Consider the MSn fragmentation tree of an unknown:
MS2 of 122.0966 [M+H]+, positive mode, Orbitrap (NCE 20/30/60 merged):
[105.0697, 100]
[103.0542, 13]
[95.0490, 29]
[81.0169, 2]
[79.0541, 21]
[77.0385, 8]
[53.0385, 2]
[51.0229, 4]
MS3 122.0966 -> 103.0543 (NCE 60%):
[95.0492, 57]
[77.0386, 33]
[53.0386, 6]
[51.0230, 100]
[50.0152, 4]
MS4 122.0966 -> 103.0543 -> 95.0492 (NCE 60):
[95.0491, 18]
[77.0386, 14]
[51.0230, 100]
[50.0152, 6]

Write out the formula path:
C8H12N+ -(H5N)-> C8H7+
{"formula": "C8H11N", "np_class": "Alkaloids; Tyrosine alkaloids; Phenylethylamines", "smiles": "NCCc1ccccc1", "name": "Phenethylamine"}
